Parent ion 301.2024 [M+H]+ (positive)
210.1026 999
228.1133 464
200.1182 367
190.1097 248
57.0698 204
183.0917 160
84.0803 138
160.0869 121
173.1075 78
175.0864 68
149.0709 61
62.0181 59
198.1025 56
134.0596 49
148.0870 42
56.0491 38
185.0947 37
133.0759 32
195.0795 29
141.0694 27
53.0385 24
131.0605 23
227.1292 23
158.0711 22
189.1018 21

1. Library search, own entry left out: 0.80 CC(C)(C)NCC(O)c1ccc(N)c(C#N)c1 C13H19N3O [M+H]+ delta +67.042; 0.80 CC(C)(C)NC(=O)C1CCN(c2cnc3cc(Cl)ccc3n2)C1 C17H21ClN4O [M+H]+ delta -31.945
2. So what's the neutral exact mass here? 300.1950
3. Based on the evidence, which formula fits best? C17H24N4O
4. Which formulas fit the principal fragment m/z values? 228.1133 C13H14N3O+; 210.1026 C13H12N3+; 200.1182 C12H14N3+
5. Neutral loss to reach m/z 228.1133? C4H11N
6. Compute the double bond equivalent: 8
7. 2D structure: Cc1cc(C)c(C#N)c(N2CCC(C(=O)NC(C)(C)C)C2)n1
8. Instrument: Orbitrap ID-X
9. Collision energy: 60% (normalized)
